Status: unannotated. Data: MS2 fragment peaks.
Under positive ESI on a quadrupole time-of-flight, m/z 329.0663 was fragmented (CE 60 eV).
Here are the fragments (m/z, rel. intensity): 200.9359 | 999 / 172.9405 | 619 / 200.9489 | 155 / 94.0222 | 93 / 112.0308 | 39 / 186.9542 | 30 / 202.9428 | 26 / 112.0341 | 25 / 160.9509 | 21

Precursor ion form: [M+H]+
Assign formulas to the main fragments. 200.9359 C7H3BrFO+, 172.9405 C6H3BrF+, 94.0222 C6H3F+
Any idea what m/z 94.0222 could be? C6H3F+
Interpret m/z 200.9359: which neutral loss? C7H16N2
Formula: C14H18BrFN2O
Calc. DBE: 6
Which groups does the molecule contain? amide; primary amine; benzene ring; piperidine; aryl fluoride; aryl bromide
What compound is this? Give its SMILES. NCCC1CCCCN1C(=O)c1cc(F)ccc1Br
